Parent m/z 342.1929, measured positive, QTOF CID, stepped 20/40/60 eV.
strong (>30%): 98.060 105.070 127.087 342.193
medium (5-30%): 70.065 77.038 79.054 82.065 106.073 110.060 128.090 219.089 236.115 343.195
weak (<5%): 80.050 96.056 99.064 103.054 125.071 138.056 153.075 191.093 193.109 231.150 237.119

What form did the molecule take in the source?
[M+H]+
Best-fit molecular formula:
C18H23N5O2
Can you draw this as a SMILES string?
N1(CC(=O)N=c2cc[nH]n2Cc2cccc(C)c2)CCC(C(N)=O)C1
